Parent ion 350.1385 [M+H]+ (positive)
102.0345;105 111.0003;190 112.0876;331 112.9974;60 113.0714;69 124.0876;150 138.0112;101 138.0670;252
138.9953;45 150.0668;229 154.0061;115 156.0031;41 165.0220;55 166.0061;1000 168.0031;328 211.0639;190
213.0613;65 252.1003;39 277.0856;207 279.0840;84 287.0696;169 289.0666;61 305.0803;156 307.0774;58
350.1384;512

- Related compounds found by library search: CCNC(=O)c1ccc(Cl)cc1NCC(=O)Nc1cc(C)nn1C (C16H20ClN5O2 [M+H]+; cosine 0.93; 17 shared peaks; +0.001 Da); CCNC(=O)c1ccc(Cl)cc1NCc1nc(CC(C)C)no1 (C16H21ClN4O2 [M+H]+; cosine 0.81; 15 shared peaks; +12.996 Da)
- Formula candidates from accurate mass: C16H20ClN5O2 (+1.9 ppm), C14H21F6NS (+3.8 ppm), C11H26ClFN3O4P (-6.1 ppm), C21H20ClN3 (-9.6 ppm); 71 CHNOPSFCl formulas within 10 ppm
- Best-fit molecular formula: C16H20ClN5O2
- Structure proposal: CCNC(=O)c1cc(Cl)ccc1NCC(=O)Nc1cc(C)nn1C
- Which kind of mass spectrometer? Bruker timsTOF Pro 2
- Collision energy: stepped 20/40/60 eV
- CCS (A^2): 185.8
